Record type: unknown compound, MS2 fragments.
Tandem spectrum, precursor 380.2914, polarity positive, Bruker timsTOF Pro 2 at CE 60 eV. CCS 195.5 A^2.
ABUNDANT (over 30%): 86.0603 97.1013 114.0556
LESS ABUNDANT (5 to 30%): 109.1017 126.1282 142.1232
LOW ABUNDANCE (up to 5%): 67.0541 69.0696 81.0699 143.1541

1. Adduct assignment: [M+H]+
2. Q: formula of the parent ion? C21H38N3O3+
3. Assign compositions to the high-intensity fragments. 114.0556 C5H8NO2+; 97.1013 C7H13+; 86.0603 C4H8NO+
4. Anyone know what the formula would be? C21H37N3O3
5. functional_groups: amide
6. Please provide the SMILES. CC(=O)N(C)CC(=O)NCC1CCC(CNC(=O)C2CCC(C)CC2)CC1
